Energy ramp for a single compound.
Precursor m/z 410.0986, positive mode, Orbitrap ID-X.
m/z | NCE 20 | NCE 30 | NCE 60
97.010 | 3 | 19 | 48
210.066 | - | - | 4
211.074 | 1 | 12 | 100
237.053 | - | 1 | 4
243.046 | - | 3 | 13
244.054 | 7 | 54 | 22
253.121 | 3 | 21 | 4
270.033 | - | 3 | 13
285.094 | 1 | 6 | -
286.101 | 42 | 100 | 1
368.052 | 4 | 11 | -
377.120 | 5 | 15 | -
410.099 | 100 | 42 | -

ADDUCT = [M+H]+
FRAGMENTS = 377.120 C21H19N3O2S+; 368.052 C18H14N3O2S2+; 286.101 C15H16N3OS+; 270.033 C13H8N3O2S+; 244.054 C12H10N3OS+; 97.010 C5H5S+
FORMULA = C21H19N3O2S2
SMILES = CC(C)N1C(=O)c2cccnc2Sc2cc(NC(=O)Cc3ccsc3)ccc21
